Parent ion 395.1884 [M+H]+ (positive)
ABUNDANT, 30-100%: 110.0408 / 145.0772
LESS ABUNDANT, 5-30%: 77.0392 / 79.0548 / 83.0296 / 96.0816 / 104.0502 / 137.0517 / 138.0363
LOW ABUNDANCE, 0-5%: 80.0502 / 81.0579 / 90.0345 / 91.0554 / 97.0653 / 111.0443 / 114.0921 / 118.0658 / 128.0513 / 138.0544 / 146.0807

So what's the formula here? C22H23FN4O2
Which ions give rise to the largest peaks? 137.0517 C7H6FN2+, 110.0408 C6H5FN+, 96.0816 C6H10N+
What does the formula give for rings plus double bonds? 13
Which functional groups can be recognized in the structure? amide; alcohol; benzene ring; pyridine; imidazole; aryl fluoride
Connectivity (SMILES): O=C(Cc1ccc(F)cn1)NC1CC(Cn2ccnc2-c2ccccc2)CC1O
Instrument: Bruker timsTOF Pro 2
Collision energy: 60 eV
Collision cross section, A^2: 196.5
